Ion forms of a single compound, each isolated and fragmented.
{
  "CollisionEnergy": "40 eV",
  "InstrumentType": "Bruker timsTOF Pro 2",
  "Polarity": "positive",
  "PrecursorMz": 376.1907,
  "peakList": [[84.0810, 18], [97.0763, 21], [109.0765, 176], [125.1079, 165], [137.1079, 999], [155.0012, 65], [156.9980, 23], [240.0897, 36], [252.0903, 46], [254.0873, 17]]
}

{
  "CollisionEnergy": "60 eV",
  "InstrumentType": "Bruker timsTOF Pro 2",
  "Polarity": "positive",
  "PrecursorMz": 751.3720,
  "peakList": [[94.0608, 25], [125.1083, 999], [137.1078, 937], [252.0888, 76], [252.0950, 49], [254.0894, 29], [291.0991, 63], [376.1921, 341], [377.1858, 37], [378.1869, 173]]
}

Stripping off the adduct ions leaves 375.1834 from 376.1907 as [M+H]+; 375.1824 from 751.3720 as [2M+H]+.
1. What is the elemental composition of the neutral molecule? C19H26ClN5O
2. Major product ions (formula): from the [M+H]+ precursor, 252.0903 C12H15ClN3O+, 155.0012 C6H4ClN2O+, 137.1079 C8H13N2+, 125.1079 C7H13N2+, 109.0765 C6H9N2+
3. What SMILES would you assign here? CCn1nc(C)c(CNc2ncc(C(=O)N3CCCCC3)cc2Cl)c1C
4. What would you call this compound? 3-chloro-N-[(1-ethyl-3,5-dimethyl-1H-pyrazol-4-yl)methyl]-5-(piperidine-1-carbonyl)pyridin-2-amine
